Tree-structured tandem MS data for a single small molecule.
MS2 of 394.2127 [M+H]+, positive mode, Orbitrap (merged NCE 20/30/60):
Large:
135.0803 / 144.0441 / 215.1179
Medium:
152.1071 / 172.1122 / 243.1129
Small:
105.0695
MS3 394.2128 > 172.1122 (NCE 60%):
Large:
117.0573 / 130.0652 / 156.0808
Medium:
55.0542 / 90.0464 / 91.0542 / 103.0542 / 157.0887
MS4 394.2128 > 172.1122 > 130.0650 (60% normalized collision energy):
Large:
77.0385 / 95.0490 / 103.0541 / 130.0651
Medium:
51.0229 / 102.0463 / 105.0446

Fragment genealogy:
C23H28N3O3+ -(C11H14N2O3)-> C12H14N+ -(C3H6)-> C9H8N+
formula	C23H27N3O3
smiles	COc1ccc(CCNC(=O)C(NC(=O)c2cc3ccccc3[nH]2)C(C)C)cc1
name	EiM08-08651
